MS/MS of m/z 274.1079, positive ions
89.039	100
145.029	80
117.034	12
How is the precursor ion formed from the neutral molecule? [M+H]+. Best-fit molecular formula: C15H15NO4. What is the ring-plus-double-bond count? 9. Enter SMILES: O=C(O)C1CCN(C(=O)c2coc3ccccc23)CC1. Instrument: Bruker timsTOF Pro 2. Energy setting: 60 eV. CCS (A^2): 160.1.
